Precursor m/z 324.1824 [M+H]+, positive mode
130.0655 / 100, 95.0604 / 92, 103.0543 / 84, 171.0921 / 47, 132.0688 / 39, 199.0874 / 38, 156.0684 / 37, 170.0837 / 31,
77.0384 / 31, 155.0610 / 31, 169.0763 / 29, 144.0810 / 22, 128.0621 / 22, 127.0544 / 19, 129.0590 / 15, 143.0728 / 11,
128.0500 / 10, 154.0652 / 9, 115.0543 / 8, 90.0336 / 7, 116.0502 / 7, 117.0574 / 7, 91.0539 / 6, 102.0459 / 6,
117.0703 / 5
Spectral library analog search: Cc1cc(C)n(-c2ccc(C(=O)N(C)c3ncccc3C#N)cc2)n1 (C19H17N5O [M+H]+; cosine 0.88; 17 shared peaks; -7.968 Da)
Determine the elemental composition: C18H21N5O
Functional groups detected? amide, benzene ring, imidazole, pyrazole
Molecular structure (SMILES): Cc1cc(C)n(-c2ccc(C(=O)N(C)Cc3nccn3C)cc2)n1
Which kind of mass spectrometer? Bruker timsTOF Pro 2
CE: 60 eV
CCS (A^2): 188.1
